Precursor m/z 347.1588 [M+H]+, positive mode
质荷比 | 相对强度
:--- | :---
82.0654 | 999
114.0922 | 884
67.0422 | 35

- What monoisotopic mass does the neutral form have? 346.1504
- Neutral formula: C16H21F3N2O3
- Unsaturation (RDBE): 6
- Which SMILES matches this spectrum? COC1CC(C(=O)NCCOc2ccccc2C(F)(F)F)N(C)C1
- Best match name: (2S,4S)-4-methoxy-1-methyl-N-{2-[2-(trifluoromethyl)phenoxy]ethyl}pyrrolidine-2-carboxamide
- Instrument: Bruker timsTOF Pro 2
- CE: 40 eV
- CCS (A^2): 175.7
